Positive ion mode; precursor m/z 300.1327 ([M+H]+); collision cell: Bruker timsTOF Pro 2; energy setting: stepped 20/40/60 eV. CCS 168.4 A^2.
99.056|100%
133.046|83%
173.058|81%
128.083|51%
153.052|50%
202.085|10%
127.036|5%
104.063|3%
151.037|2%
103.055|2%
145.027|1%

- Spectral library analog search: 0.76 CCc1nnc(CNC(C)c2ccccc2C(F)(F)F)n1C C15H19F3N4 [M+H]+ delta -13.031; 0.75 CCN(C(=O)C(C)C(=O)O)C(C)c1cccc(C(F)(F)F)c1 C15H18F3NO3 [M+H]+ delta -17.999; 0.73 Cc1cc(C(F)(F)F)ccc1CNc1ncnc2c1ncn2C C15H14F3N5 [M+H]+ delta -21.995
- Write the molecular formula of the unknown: C14H16F3N3O
- Putative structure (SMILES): CCc1nnc(CNC(C)c2ccc(C(F)(F)F)cc2)o1
